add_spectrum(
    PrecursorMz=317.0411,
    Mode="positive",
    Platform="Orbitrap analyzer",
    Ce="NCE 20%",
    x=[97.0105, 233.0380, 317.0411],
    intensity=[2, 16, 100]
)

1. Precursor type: [M+H]+
2. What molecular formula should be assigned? C15H12N2O2S2
3. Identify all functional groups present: aniline nitrogen; benzene ring; thiophene; thiazole
4. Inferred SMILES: c1cc(Cc2csc(Nc3ccc4c(c3)OCO4)n2)cs1
